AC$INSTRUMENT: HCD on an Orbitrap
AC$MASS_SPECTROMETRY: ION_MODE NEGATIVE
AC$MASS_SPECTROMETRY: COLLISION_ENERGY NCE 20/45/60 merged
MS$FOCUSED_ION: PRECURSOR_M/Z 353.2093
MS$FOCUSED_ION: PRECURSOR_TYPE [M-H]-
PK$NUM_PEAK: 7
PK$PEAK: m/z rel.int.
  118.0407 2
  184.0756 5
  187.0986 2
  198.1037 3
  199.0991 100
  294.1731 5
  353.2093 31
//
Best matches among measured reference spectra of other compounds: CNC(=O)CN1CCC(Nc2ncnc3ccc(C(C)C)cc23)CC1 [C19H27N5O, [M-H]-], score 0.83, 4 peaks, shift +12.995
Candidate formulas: C19H26N6O (-0.7 ppm), C19H34N2S2 (+0.7 ppm), C21H29F3O (-1.3 ppm); 17 CHNOPSFCl formulas within 5 ppm
Formula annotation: C19H26N6O
Output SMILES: CCc1cc(NC2CCN(CC(=O)NC)CC2)nc(-c2ccncc2)n1
